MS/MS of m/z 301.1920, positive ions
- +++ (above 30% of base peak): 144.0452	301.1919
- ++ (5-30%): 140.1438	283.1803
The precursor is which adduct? [M+H]+
Molecular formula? C18H24N2O2
Which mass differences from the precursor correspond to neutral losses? H2O (water) to 283.1803
Molecular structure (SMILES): CC(C)CC1(CO)CCCN1C(=O)c1ccc2cc[nH]c2c1
MS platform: Bruker timsTOF Pro 2
Energy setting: 20 eV
Collision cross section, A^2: 173.8
